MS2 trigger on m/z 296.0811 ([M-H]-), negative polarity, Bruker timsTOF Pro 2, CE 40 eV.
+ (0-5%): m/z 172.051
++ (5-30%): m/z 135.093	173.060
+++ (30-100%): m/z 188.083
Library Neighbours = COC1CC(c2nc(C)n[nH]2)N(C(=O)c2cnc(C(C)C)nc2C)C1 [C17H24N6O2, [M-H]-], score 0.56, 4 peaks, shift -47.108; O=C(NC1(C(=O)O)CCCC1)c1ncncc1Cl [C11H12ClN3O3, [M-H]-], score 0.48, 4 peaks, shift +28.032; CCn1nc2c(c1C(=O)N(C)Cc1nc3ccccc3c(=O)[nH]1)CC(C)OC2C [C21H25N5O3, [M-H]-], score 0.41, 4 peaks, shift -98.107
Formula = C13H16ClN3O3
Fragments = 188.083 C10H10N3O-, 172.051 C9H6N3O-
Smiles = c1(C(=O)NC2(C(=O)O)CCC2)nc(C(C)C)ncc1Cl
